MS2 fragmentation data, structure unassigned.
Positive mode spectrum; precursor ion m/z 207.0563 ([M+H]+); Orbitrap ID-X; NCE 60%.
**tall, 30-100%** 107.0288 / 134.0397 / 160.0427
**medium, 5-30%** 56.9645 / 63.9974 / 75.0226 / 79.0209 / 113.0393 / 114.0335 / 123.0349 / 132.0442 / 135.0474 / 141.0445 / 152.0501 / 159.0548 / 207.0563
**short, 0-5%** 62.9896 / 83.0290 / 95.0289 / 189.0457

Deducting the [M+H]+ adduct from the precursor gives 207.0563 - 1.0073 = 206.0490 Da.
There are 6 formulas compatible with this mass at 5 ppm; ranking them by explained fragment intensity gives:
C10H7FN2O2 -0.6 ppm, 92%
C5H8ClFN6 +3.5 ppm, 16%
C13H6N2O +4.9 ppm, 15%
C11H11O2P -3.1 ppm, 4%
C12H11ClO -4.0 ppm, 4%
C5H8ClFN6 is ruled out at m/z 160.0427, a fragment that C10H7FN2O2 explains as C9H5FN2+.
Selected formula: C10H7FN2O2 (error -0.6 ppm, RDBE 8).
Peak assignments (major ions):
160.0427 C9H5FN2+, loss of CH3O2
159.0548 C9H7N2O+, loss of CHFO
141.0445 C9H5N2+, loss of CH3FO2
95.0289 C6H4F+, loss of C4H4N2O2
75.0226 C6H3+, loss of C4H5FN2O2
Fragment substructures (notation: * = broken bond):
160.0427 *c1ccn(-c2cccc(F)c2)n1
141.0445 *c1cccc(-n2ccc(*)n2)c1
95.0289 *c1cccc(F)c1
75.0226 *c1cccc(*)c1
Hit: 1-(3-fluorophenyl)-1H-pyrazole-3-carboxylic acid, C10H7FN2O2, O=C(O)c1ccn(-c2cccc(F)c2)n1
